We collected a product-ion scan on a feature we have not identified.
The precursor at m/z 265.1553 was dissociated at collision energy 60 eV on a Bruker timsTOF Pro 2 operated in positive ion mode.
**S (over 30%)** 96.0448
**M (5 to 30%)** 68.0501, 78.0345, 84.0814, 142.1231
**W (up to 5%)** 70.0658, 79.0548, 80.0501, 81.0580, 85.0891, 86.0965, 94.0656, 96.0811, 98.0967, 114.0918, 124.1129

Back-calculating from [M+H]+, 265.1553 - 1.0073 yields a neutral mass of 264.1480 Da.
Entry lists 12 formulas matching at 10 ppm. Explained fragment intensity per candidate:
C14H20N2O3 +2.4 ppm, 100%
C12H17FN6 -7.0 ppm, 100%
C7H17FN8O2 +8.2 ppm, 99%
Product-ion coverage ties C14H20N2O3 with C12H17FN6; formula assigned as C14H20N2O3 (+2.4 ppm, RDBE 6).
Fragment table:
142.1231 C8H16NO+, loss of C6H5NO2
96.0448 C5H6NO+, loss of C9H15NO2
84.0814 C5H10N+, loss of C9H11NO3
78.0345 C5H4N+, loss of C9H17NO3
68.0501 C4H6N+, loss of C10H15NO3
Each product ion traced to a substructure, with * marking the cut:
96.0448 *Oc1cccnc1
78.0345 *c1cccnc1
The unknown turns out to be 1-[(2R,6S)-2,6-dimethylmorpholin-4-yl]-2-(pyridin-3-yloxy)propan-1-one; its formula is C14H20N2O3 and its SMILES is CC1CN(C(=O)C(C)Oc2cccnc2)CC(C)O1.
